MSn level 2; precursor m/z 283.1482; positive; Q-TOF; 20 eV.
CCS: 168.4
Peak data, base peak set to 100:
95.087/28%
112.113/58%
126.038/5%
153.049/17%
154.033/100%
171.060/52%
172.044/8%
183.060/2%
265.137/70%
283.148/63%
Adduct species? [M+H]+. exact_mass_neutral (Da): 282.1402. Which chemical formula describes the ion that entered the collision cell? C14H23N2O2S+. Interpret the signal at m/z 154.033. C7H8NOS+. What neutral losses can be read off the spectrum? H2O (water) to 265.137. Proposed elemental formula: C14H22N2O2S. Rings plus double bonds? 5. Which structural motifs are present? amide; alcohol; thiazole. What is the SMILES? CC(C)c1scnc1C(=O)NC(CO)C1CCCC1.
